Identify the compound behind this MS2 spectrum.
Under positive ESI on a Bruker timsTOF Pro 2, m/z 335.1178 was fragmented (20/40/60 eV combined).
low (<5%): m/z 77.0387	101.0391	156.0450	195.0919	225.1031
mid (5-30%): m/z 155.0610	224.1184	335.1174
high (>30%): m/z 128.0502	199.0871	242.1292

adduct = [M+H]+
formula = C15H18N4O3S
smiles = N1(S(=O)(=O)NC)CCN(C(=O)c2nccc3ccccc23)CC1
